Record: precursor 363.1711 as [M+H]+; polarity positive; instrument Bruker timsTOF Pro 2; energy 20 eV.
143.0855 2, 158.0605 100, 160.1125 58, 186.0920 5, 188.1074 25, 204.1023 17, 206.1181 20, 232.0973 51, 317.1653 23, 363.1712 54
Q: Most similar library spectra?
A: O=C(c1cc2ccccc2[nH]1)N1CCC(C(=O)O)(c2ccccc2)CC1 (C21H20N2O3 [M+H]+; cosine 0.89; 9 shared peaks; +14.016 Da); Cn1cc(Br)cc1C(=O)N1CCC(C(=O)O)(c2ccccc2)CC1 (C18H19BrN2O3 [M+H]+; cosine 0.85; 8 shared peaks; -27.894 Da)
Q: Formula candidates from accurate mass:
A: C13H24FN6O3P (+1.9 ppm), C22H22N2O3 (+2.2 ppm), C11H28ClFN6O2S (-7.9 ppm); 75 CHNOPSFCl formulas within 10 ppm
Q: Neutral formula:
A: C22H22N2O3
Q: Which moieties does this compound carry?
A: carboxylic acid; amide; benzene ring; indole; piperidine
Q: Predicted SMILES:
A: C1CN(C(=O)c2cc3ccc(C)cc3[nH]2)CCC1(C(=O)O)c1ccccc1
